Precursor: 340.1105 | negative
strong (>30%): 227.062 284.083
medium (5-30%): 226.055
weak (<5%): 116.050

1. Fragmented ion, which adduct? [M-H]-
2. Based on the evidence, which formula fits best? C18H16FN3O3
3. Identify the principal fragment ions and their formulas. 227.062 C13H8FN2O-; 226.055 C13H7FN2O-
4. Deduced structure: CCC(=O)NCC(=O)Nc1ccc2nc(-c3ccc(F)cc3)oc2c1
5. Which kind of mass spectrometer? Bruker timsTOF Pro 2
6. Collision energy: 40 eV
7. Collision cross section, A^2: 197.2
